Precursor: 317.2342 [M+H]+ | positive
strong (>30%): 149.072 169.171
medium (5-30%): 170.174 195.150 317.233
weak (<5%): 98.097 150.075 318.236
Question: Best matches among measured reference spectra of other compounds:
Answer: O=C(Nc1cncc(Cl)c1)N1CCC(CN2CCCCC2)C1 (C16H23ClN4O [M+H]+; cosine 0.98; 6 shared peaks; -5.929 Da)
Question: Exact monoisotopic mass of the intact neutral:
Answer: 316.2263
Question: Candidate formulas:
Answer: C18H28N4O (+1.9 ppm), C18H36S2 (+3.4 ppm), C17H32O5 (+6.2 ppm), C11H25FN10 (+6.8 ppm); 10 CHNOPSFCl formulas within 10 ppm
Question: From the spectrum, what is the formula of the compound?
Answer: C18H28N4O
Question: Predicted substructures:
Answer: tertiary amine, urea, pyridine, piperidine, pyrrolidine
Question: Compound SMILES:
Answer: Cc1ccc(NC(=O)N2CCC(CN3CCCCC3)C2)c(C)n1
Question: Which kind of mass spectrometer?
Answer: Bruker timsTOF Pro 2
Question: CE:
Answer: 20 eV
Question: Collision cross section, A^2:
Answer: 178.8
